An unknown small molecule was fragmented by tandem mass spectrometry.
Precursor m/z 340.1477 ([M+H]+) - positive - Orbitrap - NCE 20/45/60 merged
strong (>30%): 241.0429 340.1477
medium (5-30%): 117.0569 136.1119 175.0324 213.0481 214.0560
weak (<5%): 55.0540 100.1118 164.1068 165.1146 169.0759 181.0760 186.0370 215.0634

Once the [M+H]+ adduct is accounted for, M = 340.1477 - 1.0073 = 339.1404 Da.
Mass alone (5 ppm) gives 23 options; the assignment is C19H21N3OS, error -0.3 ppm, RDBE 11.
Top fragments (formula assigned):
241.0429 C13H9N2OS+, loss of C6H13N
214.0560 C12H10N2S+, loss of C7H12NO
213.0481 C12H9N2S+, loss of C7H13NO
100.1118 C6H14N+, loss of C13H8N2OS
Substructures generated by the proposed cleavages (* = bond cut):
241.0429 *C(=O)Cc1csc2nc(-c3ccccc3)cn12
214.0560 *Cc1csc2nc(-c3ccccc3)cn12
213.0481 *Cc1csc2nc(-c3ccccc3)cn12
100.1118 *N1CCC(C)CC1
Hence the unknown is CC1CCN(C(=O)Cc2csc3nc(-c4ccccc4)cn23)CC1, corresponding to C19H21N3OS.
